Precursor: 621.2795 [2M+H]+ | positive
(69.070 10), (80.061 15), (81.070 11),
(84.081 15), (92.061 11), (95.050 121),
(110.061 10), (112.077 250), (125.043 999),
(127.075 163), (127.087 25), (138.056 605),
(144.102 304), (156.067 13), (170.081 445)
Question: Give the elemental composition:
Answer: C15H22N2O3S
Question: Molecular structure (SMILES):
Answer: CCc1ccc(CNC(=O)NC2CCC(C(=O)OC)C2)s1
Question: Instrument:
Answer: Bruker timsTOF Pro 2
Question: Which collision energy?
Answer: 60 eV
Question: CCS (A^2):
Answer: 253.4
